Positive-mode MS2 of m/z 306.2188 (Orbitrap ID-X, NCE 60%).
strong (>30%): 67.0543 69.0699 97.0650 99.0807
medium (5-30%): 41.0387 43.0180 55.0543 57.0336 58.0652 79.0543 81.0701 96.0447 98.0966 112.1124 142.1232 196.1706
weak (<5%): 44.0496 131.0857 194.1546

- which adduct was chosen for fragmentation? [M+H]+
- Formulas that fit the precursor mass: C15H32NO3P (-1.5 ppm), C16H32ClNO2 (-2.1 ppm), C17H27N3O2 (+3.9 ppm); 5 CHNOPSFCl formulas within 5 ppm
- What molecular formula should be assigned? C17H27N3O2
- formula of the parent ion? C17H28N3O2+
- Detected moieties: tertiary amine; piperidine; pyrimidine
- Structural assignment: Cc1cnc(OCC2CCCN(CC3CCOCC3)C2)nc1
